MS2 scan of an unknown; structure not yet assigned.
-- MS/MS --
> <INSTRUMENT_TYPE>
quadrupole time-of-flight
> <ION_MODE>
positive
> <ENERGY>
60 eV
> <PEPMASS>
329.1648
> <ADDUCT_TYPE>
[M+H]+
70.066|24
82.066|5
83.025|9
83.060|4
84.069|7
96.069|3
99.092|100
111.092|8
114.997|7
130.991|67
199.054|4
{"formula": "C14H24N4O3S", "name": "{4-[(1-cyclopentyl-1H-pyrazol-4-yl)sulfonyl]-1-methylpiperazin-2-yl}methanol", "smiles": "C1(CO)CN(S(=O)(=O)c2cnn(C3CCCC3)c2)CCN1C"}
